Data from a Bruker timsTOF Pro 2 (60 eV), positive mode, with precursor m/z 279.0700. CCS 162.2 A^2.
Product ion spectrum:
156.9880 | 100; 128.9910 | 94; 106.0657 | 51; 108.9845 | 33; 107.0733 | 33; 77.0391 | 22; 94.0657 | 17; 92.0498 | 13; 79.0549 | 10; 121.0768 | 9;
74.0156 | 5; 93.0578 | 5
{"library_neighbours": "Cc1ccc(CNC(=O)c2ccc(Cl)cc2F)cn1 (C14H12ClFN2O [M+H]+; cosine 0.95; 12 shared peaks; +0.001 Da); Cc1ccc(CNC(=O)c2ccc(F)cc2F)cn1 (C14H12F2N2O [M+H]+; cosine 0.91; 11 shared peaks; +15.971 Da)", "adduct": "[M+H]+", "formula": "C14H12ClFN2O", "smiles": "Cc1ccc(CNC(=O)c2c(F)cccc2Cl)cn1", "name": "2-chloro-6-fluoro-N-[(6-methylpyridin-3-yl)methyl]benzamide"}
